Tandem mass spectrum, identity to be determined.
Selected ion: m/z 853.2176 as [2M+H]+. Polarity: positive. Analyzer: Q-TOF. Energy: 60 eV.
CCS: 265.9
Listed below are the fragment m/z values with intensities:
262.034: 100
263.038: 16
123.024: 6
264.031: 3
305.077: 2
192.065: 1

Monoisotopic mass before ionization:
426.1050
Identify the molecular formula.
C22H19FN2O4S
Does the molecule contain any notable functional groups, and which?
amide, phenol, benzene ring, thiophene, aryl fluoride
Top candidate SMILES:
c1(O)ccc2c(c1)OCCN(C(=O)c1sc(NC(=O)c3cccc(F)c3)cc1C)C2
What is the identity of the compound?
3-fluoro-N-[5-(8-hydroxy-2,3,4,5-tetrahydro-1,4-benzoxazepine-4-carbonyl)-4-methylthiophen-2-yl]benzamide
